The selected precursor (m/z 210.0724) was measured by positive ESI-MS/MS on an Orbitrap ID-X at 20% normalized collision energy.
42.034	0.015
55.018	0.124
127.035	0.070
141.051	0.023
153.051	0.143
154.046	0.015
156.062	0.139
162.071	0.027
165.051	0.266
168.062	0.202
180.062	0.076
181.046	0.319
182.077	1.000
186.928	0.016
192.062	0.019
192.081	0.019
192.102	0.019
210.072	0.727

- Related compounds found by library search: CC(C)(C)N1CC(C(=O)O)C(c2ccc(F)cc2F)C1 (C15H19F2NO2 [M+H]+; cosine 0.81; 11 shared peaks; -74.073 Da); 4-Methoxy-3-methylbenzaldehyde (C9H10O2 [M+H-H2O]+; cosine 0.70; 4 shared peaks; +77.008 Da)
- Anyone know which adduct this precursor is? [M+H-H2O]+
- Computed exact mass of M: 227.0758
- Candidate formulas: C11H11F2NO2 (-0.4 ppm), C6H17N3O2S2 (-2.3 ppm), C14H10FNO (+4.6 ppm); 5 CHNOPSFCl formulas within 5 ppm
- Best-fit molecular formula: C11H11F2NO2
- Structural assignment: C1NCC(c2ccc(F)cc2F)C1C(=O)O
- What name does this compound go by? (3S,4R)-4-(2,4-DIFLUOROPHENYL)PYRROLIDINE-3-CARBOXYLIC ACID
